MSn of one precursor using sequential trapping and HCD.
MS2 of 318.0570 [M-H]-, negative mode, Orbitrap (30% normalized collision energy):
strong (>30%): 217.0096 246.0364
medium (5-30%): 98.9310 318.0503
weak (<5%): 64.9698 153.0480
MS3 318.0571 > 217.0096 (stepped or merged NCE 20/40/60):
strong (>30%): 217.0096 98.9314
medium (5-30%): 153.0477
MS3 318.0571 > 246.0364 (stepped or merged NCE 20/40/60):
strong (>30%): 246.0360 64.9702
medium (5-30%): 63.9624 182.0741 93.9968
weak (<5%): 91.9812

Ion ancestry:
C13H17ClNO4S- -(C4H7NO2)-> C9H10ClO2S-
C13H17ClNO4S- -(C3H4O2)-> C10H13ClNO2S-
Q: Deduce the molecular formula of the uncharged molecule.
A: C13H18ClNO4S
Q: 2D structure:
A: c1cc(Cl)c(S(=O)(=O)N(C)C(C)C(=O)O)cc1C(C)C
